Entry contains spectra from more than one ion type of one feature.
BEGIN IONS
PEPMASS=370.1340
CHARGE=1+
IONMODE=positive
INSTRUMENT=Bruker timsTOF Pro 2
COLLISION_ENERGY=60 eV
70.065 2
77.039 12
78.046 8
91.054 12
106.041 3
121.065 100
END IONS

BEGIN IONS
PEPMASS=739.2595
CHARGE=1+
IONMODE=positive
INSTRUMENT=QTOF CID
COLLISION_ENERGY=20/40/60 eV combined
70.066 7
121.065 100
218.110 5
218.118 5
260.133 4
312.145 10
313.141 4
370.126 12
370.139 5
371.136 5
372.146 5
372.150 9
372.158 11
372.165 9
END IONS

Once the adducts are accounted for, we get 369.1267 from 370.1340 as [M+H]+; 369.1261 from 739.2595 as [2M+H]+.
1. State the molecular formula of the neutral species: C18H19N5O2S
2. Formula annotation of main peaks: from the [M+H]+ precursor, 121.065 C8H9O+; 91.054 C7H7+; 78.046 C6H6+; 77.039 C6H5+
3. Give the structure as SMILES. COc1ccc(CN(C(=O)Cn2nnc(-c3cccs3)n2)C2CC2)cc1
